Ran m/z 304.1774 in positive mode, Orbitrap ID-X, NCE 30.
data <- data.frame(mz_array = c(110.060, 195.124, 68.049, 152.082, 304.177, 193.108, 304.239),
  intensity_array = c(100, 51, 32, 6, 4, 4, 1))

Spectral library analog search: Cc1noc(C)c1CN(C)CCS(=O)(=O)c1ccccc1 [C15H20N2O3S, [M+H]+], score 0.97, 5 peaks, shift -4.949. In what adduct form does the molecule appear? [M+H]+. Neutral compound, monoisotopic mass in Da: 303.1695. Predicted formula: C15H21N5O2. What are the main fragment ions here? 195.124 C9H15N4O+, 193.108 C9H13N4O+, 152.082 C7H10N3O+, 110.060 C6H8NO+, 68.049 C4H6N+. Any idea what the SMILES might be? COc1cc(N2CCN(Cc3c(C)noc3C)CC2)ncn1. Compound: 4-{4-[(3,5-dimethyl-1,2-oxazol-4-yl)methyl]piperazin-1-yl}-6-methoxypyrimidine.
